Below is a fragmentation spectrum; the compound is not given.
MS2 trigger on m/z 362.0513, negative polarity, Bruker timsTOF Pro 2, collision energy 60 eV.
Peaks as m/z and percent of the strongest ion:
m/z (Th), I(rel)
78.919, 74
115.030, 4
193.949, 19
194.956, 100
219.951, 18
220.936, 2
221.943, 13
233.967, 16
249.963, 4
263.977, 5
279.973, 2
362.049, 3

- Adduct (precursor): [M-H]-
- Provide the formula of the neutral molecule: C16H18BrN3O2
- Structural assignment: O=C(c1c[nH]c2ncc(Br)cc12)N1CCOCC12CCCC2
